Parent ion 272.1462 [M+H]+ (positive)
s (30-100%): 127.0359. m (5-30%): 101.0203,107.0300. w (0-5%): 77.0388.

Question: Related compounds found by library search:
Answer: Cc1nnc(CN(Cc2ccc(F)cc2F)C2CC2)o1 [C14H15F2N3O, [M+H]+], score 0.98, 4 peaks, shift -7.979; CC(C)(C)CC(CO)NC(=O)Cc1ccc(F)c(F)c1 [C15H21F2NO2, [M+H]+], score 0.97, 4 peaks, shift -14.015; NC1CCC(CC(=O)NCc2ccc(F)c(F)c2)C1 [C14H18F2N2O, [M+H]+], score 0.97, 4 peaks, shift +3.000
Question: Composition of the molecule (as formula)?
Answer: C14H19F2NO2
Question: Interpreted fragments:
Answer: 127.0359 C7H5F2+; 77.0388 C6H5+
Question: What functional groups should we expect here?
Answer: amide, alcohol, benzene ring, aryl fluoride
Question: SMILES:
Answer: CC(CCc1ccc(F)c(F)c1)NC(=O)C(C)(C)O
Question: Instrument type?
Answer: Bruker timsTOF Pro 2
Question: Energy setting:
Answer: 60 eV
Question: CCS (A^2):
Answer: 156.4
